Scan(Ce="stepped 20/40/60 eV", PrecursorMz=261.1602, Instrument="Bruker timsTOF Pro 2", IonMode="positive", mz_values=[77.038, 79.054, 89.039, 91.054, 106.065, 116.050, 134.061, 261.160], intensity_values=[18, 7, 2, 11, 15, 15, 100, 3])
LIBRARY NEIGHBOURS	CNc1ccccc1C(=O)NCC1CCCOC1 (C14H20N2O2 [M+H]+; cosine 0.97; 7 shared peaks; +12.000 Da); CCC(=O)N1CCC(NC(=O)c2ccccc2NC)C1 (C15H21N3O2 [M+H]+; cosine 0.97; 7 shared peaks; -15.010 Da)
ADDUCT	[M+H]+
FORMULA	C15H20N2O2
FRAGMENTS	134.061 C8H8NO+, 116.050 C8H6N+, 106.065 C7H8N+, 91.054 C7H7+, 79.054 C6H7+, 77.038 C6H5+
RDBE	7
GROUPS	amide; aniline nitrogen; benzene ring; morpholine
SMILES	CNc1ccccc1C(=O)N1CCOC2CCCC21
